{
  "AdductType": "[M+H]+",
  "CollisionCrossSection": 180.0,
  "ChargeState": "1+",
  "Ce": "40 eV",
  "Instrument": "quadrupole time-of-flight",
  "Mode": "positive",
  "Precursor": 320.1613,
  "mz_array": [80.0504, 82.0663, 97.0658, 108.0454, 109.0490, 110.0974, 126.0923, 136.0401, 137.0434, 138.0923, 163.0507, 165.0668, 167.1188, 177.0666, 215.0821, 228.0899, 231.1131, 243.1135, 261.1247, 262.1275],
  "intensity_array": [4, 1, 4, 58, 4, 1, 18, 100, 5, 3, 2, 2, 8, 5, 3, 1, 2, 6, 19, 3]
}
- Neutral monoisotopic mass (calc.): 319.1532
- What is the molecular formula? C16H21N3O4
- Give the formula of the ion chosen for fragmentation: C16H22N3O4+
- Product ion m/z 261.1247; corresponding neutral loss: C2H5NO
- Structure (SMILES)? CNC(=O)C12CCOCC1CN(C(=O)c1cc(C)nc(O)c1)C2
